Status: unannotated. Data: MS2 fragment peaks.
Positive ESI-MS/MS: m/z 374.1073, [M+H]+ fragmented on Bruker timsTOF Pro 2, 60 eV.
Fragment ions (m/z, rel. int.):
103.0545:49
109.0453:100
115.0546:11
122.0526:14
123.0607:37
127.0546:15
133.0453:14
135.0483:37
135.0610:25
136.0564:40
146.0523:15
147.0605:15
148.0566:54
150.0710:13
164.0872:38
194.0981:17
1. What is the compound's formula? C19H17ClFN3O2
2. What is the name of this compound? 4-{[3-(3-chlorophenyl)-1,2,4-oxadiazol-5-yl]methyl}-2-(4-fluorophenyl)morpholine
3. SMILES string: Fc1ccc(C2CN(Cc3nc(-c4cccc(Cl)c4)no3)CCO2)cc1
